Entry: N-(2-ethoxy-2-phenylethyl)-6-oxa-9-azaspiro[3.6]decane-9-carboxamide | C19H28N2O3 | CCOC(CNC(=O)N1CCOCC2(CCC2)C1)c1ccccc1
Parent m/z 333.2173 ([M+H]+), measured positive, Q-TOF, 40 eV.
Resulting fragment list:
> {70.030, 45}
> {77.040, 37}
> {79.055, 294}
> {81.071, 999}
> {88.040, 163}
> {99.081, 34}
> {100.040, 25}
> {120.081, 81}
> {124.113, 30}
> {140.108, 38}
> {142.123, 392}
> {168.102, 25}
Ion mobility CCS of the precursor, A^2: 180.1
